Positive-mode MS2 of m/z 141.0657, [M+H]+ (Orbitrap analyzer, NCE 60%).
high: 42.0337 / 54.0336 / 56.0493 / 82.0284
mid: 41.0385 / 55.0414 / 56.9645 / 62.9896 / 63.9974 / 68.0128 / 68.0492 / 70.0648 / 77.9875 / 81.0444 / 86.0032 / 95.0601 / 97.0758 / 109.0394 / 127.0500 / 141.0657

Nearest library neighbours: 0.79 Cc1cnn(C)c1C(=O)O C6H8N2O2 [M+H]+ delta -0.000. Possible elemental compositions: C6H8N2O2 (-1.1 ppm). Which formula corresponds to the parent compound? C6H8N2O2. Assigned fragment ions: 127.0500 C5H7N2O2+; 109.0394 C5H5N2O+; 97.0758 C5H9N2+; 95.0601 C5H7N2+; 81.0444 C4H5N2+. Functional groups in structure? carboxylic acid, imidazole. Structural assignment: C(=O)(O)c1c(C)ncn1C.
